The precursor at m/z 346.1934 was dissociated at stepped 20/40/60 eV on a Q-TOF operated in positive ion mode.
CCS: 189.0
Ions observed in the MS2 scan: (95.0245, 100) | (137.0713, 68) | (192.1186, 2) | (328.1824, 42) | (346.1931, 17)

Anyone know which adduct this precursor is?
[M+H]+
Which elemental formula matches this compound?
C19H24FN3O2
Groups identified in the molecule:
amide; alcohol; benzene ring; piperidine; pyrazole; aryl fluoride
Assigned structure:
CC(C)n1cc(C(=O)N2CCC(O)(Cc3cccc(F)c3)CC2)cn1
